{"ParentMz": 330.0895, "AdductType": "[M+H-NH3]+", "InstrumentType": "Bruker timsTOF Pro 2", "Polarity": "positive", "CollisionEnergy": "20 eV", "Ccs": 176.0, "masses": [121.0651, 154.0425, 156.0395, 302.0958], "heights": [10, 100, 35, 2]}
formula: C18H19ClN2O3
precursor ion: C18H17ClNO3+
smiles: COc1ccc(CC(=O)NC(C)(C(N)=O)c2cccc(Cl)c2)cc1
